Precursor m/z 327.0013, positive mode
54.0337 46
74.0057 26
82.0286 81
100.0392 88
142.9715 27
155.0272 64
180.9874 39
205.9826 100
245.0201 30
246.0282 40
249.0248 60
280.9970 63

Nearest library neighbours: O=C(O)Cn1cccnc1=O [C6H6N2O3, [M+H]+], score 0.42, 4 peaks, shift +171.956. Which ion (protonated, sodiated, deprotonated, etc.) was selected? [M+H]+. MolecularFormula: C13H11ClN2O2S2. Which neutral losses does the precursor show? CH2O2 (formic acid (or H2O + CO)) to 280.9970. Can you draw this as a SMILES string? c1(Sc2ccc(Cl)cc2)nc(SC)ncc1CC(=O)O. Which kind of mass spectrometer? Orbitrap ID-X. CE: NCE 60.
